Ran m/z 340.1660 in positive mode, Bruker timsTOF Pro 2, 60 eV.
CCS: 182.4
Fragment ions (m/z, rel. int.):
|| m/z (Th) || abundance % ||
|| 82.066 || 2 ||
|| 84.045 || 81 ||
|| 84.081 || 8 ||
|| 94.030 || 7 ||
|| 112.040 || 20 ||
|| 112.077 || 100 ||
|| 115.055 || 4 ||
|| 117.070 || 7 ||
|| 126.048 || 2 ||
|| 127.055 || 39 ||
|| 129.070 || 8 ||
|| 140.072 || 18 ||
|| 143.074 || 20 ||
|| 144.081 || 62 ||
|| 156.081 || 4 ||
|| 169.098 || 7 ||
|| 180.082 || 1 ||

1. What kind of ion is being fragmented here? [M+H]+
2. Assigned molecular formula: C19H21N3O3
3. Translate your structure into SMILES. CCN1CC(C(=O)NCC(=O)Nc2cccc3ccccc23)CC1=O
